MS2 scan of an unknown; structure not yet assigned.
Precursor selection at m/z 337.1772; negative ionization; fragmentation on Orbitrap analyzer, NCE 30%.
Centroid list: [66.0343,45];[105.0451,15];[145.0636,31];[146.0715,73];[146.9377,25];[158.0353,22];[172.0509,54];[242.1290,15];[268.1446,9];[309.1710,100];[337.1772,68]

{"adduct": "[M-H]-", "formula": "C18H22N6O", "smiles": "N#Cc1ccnc(OCC2CCCN(Cc3nnc4n3CCC4)C2)c1"}
